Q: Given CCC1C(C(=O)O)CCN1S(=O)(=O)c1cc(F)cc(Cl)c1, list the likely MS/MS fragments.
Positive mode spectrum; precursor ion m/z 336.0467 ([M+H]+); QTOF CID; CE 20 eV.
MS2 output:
318.0374 <1.00> (C13H14ClFNO3S+)
290.0415 <0.98> (C12H14ClFNO2S+)
221.9789 <0.77> (C7H6ClFNO2S+)
192.9523 <0.11> (C6H3ClFO2S+)
336.0449 <0.06> (C13H16ClFNO4S+)
96.0814 <0.03> (C6H10N+)
124.0753 <0.03> (C7H10NO+)
CCS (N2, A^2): 167.5
